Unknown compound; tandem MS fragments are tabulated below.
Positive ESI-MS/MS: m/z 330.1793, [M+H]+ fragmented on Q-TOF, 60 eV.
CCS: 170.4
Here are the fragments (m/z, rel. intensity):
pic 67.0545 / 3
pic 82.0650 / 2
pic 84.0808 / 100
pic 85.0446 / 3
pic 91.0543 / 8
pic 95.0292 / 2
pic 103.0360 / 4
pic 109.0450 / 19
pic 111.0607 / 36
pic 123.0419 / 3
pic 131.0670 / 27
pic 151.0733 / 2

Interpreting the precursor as [M+H]+ gives M = 330.1793 - 1.0073, i.e. 329.1720 Da.
Against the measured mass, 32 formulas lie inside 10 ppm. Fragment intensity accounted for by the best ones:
C11H20FN9O2 -1.1 ppm, 100%
C16H22F3N3O +1.6 ppm, 100%
C15H24FN3O4 -9.3 ppm, 100%
On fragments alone C16H22F3N3O and C11H20FN9O2 are a draw. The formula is C16H22F3N3O (+1.6 ppm, RDBE 6).
Interpretation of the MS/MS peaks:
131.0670 C7H9F2+, loss of C9H14FN3O
111.0607 C7H8F+, loss of C9H15F2N3O
109.0450 C7H6F+, loss of C9H17F2N3O
103.0360 C5H5F2+, loss of C11H18FN3O
91.0543 C7H7+, loss of C9H16F3N3O
84.0808 C5H10N+, loss of C11H13F3N2O; tetrahydropyridinium (piperidine type)
Explained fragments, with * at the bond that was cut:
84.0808 *C1CCCN(*)C1
Compound: 3-(1H-imidazol-1-yl)-1-[2-(trifluoromethyl)cyclohexanecarbonyl]piperidine. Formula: C16H22F3N3O. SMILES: O=C(C1CCCCC1C(F)(F)F)N1CCCC(n2ccnc2)C1.
